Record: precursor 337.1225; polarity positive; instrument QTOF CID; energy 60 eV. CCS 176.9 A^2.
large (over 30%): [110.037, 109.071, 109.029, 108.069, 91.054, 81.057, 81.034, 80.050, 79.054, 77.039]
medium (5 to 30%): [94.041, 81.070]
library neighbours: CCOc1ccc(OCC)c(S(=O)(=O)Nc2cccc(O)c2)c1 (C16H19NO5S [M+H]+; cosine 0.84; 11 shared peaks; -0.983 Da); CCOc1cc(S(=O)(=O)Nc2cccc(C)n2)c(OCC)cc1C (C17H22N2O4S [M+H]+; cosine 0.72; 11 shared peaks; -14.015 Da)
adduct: [M+H]+
candidate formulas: C16H20N2O4S (+2.5 ppm), C13H18F2N2O6 (+5.7 ppm), C15H23F2O2PS (+8.3 ppm); 79 CHNOPSFCl formulas within 10 ppm
formula: C16H20N2O4S
fragments: 108.069 C6H8N2+; 91.054 C7H7+; 80.050 C5H6N+; 77.039 C6H5+
rdbe: 8
groups: sulfonamide; benzene ring; pyridine
smiles: CCOc1ccc(OCC)c(S(=O)(=O)Nc2cccc(C)n2)c1
